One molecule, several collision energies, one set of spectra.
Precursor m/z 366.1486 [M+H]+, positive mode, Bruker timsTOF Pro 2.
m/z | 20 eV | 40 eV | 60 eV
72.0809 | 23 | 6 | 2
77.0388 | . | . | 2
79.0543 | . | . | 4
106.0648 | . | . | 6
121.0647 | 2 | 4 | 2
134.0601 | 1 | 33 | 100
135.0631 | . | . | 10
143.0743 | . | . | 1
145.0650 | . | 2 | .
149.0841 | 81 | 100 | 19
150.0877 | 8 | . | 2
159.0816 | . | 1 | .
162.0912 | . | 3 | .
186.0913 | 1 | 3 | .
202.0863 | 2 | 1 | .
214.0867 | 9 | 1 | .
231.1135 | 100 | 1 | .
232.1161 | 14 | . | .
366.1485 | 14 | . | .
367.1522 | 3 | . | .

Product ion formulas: 149.0841 C9H11NO+; 134.0601 C8H8NO+; 72.0809 C4H10N+. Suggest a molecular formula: C17H23N3O4S. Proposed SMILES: COc1ccc(C(CNS(=O)(=O)Cc2ccon2)N2CCCC2)cc1. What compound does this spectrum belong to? N-[2-(4-methoxyphenyl)-2-(pyrrolidin-1-yl)ethyl]-1-(1,2-oxazol-3-yl)methanesulfonamide.
